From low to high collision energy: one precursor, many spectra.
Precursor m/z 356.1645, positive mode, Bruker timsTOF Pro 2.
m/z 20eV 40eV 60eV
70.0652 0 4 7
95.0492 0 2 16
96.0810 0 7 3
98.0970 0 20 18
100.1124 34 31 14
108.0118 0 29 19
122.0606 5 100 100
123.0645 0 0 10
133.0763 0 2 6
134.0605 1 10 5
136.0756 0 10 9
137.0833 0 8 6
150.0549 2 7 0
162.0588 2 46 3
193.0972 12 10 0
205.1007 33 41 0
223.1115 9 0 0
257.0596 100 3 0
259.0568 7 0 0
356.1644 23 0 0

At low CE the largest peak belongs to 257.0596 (C10H13N2O4S+); by high CE, 122.0606 (C7H8NO+) is largest.
Which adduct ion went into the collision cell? [M+H]+
Top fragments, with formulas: 257.0596 C10H13N2O4S+, 205.1007 C8H17N2O2S+, 193.0972 C10H13N2O2+, 162.0588 C6H12NO2S+, 136.0756 C8H10NO+, 122.0606 C7H8NO+, 108.0118 C2H6NO2S+, 100.1124 C6H14N+
Which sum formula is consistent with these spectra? C16H25N3O4S
Structure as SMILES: COc1ccc(NC(=O)CN(C)S(=O)(=O)N2CCCCCC2)cc1
